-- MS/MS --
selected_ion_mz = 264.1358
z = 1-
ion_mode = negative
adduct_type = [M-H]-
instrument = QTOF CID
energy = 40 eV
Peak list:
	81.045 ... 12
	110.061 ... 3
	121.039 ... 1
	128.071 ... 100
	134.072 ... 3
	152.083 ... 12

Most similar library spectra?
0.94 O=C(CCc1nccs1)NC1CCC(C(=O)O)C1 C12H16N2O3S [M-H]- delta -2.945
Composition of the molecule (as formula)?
C13H19N3O3
Q: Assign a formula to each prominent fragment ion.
152.083 C7H10N3O-; 128.071 C6H10NO2-; 81.045 C4H5N2-
Structure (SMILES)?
Cn1cc(CCC(=O)NC2CCCC2C(=O)O)cn1
